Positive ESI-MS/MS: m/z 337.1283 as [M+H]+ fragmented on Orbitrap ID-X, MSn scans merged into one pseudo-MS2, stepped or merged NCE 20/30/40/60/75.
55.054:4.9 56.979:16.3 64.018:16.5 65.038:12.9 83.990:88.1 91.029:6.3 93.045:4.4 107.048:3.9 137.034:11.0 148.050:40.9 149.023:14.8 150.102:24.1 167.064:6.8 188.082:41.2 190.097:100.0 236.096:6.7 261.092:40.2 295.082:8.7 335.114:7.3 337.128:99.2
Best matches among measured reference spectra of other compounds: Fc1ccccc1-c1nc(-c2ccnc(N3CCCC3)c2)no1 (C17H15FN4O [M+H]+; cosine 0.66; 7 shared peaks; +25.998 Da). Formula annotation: C18H16N4O3. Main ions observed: 295.082 C15H11N4O3+, 148.050 C7H6N3O+, 91.029 C5H3N2+, 65.038 C5H5+, 55.054 C4H7+. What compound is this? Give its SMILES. c1cc(-c2noc(-c3ccc4c(c3)OCO4)n2)cc(N2CCCC2)n1. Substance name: 4-[5-(2H-1,3-BENZODIOXOL-5-YL)-1,2,4-OXADIAZOL-3-YL]-2-(PYRROLIDIN-1-YL)PYRIDINE.
